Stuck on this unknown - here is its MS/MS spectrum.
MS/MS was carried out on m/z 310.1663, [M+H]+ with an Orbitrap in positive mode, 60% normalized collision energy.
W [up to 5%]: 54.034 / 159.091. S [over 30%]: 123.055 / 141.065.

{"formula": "C17H19N5O", "smiles": "Cc1cc(C(=O)N2CC(n3c(C)nc4ccccc43)C2)nn1C"}
